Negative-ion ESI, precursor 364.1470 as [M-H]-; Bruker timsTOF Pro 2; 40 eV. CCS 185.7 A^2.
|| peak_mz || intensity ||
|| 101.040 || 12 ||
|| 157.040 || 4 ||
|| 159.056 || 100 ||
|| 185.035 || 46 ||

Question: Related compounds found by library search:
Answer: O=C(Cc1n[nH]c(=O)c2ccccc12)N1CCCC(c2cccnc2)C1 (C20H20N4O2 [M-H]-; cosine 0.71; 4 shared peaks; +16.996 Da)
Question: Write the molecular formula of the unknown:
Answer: C21H20FN3O2
Question: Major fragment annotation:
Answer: 185.035 C10H5N2O2-, 159.056 C9H7N2O-, 157.040 C9H5N2O-, 101.040 C8H5-
Question: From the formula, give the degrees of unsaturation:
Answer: 13
Question: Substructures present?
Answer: amide; benzene ring; pyrrolidine; aryl fluoride
Question: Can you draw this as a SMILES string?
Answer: c12ccccc1c(CC(=O)N1CCCC1Cc1cccc(F)c1)n[nH]c2=O
